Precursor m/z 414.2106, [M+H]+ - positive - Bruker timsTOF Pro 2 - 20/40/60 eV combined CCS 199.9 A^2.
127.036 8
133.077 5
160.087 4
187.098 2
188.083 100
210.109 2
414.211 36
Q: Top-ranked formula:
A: C22H25F2N5O
Q: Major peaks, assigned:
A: 188.083 C10H10N3O+, 160.087 C9H10N3+, 127.036 C7H5F2+
Q: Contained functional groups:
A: amide, tertiary amine, benzene ring, piperidine, pyrazole, pyrimidine, aryl fluoride
Q: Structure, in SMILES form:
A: Cc1cc(C)n2nc(C)c(C(=O)NC3CCN(Cc4ccc(F)c(F)c4)CC3)c2n1
